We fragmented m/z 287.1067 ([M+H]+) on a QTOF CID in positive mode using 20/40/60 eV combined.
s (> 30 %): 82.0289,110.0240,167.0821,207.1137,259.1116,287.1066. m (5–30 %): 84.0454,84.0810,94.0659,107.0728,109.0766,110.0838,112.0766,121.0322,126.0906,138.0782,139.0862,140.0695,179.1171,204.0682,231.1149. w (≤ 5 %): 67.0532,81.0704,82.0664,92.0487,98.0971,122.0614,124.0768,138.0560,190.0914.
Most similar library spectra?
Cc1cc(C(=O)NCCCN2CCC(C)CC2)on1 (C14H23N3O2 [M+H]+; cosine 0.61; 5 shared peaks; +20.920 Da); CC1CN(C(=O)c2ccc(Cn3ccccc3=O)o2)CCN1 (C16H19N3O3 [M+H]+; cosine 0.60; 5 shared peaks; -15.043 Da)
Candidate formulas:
C13H14N6S (-2.2 ppm), C12H18N2O4S (+2.4 ppm), C8H18N2O9 (-6.3 ppm), C9H22N2O4S2 (-9.4 ppm); 40 CHNOPSFCl formulas within 10 ppm
Provide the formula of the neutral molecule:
C12H18N2O4S
Which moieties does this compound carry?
amide; sulfone
Structure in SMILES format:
Cc1cc(C(=O)N(C(C)CS(C)(=O)=O)C2CC2)on1
